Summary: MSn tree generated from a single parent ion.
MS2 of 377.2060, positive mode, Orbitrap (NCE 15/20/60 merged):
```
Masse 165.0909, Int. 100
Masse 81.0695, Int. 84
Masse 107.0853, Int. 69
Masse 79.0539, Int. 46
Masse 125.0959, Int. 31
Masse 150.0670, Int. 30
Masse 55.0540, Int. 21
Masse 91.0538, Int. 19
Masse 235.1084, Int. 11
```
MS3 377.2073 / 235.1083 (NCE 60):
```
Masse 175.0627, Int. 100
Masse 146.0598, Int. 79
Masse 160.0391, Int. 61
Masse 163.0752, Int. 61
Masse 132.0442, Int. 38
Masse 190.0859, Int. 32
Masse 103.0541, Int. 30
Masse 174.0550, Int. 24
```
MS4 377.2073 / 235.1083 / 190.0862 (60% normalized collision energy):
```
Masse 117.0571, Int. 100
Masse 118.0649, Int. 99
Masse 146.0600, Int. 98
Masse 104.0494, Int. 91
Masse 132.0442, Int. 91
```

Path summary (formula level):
C20H29N2O5+, minus C8H14O2 gives C12H15N2O3+, minus CH3NO gives C11H12NO2+
{"adduct": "[M+H]+", "formula": "C20H28N2O5", "smiles": "COc1ccc(CCNC(=O)C(=O)NC2CC3(COC(C)C3)C2)cc1OC"}
